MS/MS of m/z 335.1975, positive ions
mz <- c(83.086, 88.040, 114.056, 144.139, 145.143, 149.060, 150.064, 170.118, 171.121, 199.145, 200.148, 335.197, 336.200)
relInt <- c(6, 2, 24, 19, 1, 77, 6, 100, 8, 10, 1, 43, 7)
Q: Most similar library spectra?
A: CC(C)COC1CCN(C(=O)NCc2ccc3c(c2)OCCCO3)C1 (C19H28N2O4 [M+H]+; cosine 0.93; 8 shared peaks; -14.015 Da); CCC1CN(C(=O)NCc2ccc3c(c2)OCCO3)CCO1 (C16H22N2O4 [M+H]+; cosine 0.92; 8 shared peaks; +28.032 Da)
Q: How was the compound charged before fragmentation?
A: [M+H]+
Q: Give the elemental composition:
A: C18H26N2O4
Q: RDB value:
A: 7
Q: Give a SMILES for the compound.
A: CC(C)CC1COCCN1C(=O)NCc1ccc2c(c1)OCCO2
Q: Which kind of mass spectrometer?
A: Bruker timsTOF Pro 2
Q: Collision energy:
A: 20 eV
Q: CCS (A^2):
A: 182.3
